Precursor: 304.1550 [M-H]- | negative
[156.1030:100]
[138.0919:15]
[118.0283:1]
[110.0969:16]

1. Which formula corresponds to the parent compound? C17H23NO4
2. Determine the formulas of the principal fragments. 156.1030 C8H14NO2-; 138.0919 C8H12NO-; 110.0969 C7H12N-
3. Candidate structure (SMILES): COc1ccc(CC(=O)N2CCCCC2CCC(=O)O)cc1
4. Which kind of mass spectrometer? Bruker timsTOF Pro 2
5. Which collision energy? 40 eV
6. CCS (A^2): 183.6
